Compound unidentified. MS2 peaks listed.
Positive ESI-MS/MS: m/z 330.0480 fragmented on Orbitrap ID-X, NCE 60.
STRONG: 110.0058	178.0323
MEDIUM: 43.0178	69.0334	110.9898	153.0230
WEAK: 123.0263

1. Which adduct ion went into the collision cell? [M+H]+
2. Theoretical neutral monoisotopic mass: 329.0405
3. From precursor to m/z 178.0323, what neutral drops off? C5H4N4S
4. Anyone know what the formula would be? C14H11N5OS2
5. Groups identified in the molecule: thioether; thiophene; imidazole; pyrimidine
6. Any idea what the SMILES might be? Cc1oc(-c2cccs2)nc1CSc1ncnc2nc[nH]c12
